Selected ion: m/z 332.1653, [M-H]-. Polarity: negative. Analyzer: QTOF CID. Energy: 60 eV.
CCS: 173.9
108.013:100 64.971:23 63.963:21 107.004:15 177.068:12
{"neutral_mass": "333.1722", "candidate_formulas": "C14H27N3O4S (+1.0 ppm), C10H20F5N7 (+7.6 ppm), C16H25F2NO4 (-7.8 ppm); 32 CHNOPSFCl formulas within 10 ppm", "formula": "C14H27N3O4S", "fragments": "108.013 C2H6NO2S-, 64.971 HO2S-, 63.963 O2S-", "rdbe": "3", "smiles": "CCNS(=O)(=O)C1CCN(C(=O)NCCC2CCCCO2)C1"}
